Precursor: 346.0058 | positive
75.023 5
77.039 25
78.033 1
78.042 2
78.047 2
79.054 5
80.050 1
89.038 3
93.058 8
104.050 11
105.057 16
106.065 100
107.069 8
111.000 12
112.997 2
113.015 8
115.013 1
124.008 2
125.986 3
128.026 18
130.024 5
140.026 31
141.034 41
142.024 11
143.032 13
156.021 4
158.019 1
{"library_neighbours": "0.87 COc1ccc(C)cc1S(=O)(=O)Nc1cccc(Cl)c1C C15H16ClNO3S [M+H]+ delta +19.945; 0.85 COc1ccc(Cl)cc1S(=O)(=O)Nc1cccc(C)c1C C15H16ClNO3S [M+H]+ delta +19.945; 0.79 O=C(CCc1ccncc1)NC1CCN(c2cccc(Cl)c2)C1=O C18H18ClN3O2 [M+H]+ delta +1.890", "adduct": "[M+H]+", "candidate_formulas": "C14H13Cl2NO3S (-2.3 ppm), C12H7Cl2F2N5O (-3.0 ppm), C14H8N3O4PS (+3.5 ppm), C12H12Cl2F3NOS (+4.8 ppm), C13H7F4N3S2 (-9.4 ppm); 118 CHNOPSFCl formulas within 10 ppm", "formula": "C14H13Cl2NO3S", "fragments": "140.026 C7H7ClN+, 128.026 C6H7ClN+, 113.015 C6H6Cl+, 111.000 C6H4Cl+, 106.065 C7H8N+, 105.057 C7H7N+, 104.050 C7H6N+, 77.039 C6H5+", "smiles": "COc1ccc(Cl)cc1S(=O)(=O)Nc1cccc(Cl)c1C", "instrument": "Bruker timsTOF Pro 2", "collision_energy": "60 eV", "ccs": "173.3"}
